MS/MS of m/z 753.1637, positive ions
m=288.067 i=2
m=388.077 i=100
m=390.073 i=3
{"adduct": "[2M+Na]+", "formula": "C16H19N3O3S2", "precursor_ion": "C32H38N6NaO6S4+", "groups": "amide; thioether; benzene ring", "smiles": "CCN(Cc1ccc2c(c1)OCCO2)C(=O)CSc1nnc(C)s1", "instrument": "Bruker timsTOF Pro 2", "collision_energy": "stepped 20/40/60 eV", "ccs": "267.1"}
